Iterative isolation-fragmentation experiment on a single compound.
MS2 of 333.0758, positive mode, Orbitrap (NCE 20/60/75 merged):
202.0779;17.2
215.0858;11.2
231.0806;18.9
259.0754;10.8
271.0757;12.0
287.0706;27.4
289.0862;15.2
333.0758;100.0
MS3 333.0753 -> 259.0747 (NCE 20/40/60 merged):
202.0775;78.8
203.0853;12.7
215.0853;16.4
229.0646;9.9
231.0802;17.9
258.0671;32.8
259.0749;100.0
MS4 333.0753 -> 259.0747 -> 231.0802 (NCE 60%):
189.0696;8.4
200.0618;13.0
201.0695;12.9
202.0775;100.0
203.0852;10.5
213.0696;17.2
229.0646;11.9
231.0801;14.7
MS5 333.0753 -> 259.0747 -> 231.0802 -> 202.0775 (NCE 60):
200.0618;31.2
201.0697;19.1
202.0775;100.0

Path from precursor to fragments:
C20H13O5+ -(C2H2O3)-> C18H11O2+ -(CO)-> C17H11O+ -(CHO)-> C16H10+
adduct	[M+H]+
formula	C20H12O5
class	1-benzopyrans
name	fluorescein
smiles	O=C1OC2(c3ccc(O)cc3Oc3cc(O)ccc32)c2ccccc21
